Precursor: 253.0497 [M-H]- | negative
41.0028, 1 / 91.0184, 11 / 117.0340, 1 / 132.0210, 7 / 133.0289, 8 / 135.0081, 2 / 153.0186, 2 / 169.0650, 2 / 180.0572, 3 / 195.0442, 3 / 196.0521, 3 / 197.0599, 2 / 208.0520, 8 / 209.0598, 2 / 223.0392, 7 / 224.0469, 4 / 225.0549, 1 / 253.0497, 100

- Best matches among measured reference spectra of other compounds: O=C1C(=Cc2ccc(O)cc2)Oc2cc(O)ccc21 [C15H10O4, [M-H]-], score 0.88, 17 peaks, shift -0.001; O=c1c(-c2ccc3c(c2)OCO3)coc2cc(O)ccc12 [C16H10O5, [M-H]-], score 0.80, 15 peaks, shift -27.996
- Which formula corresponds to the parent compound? C15H10O4
- Exercise: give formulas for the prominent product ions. 208.0520 C14H8O2-; 133.0289 C8H5O2-; 132.0210 C8H4O2-; 91.0184 C6H3O-
- Which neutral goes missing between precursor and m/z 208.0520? CHO2
- In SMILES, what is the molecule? O=c1c(-c2ccc(O)cc2)coc2cc(O)ccc12
- Title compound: daidzein
- The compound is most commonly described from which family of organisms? Fabaceae
- Instrument: Orbitrap ID-X
- CE: NCE 20/60 merged
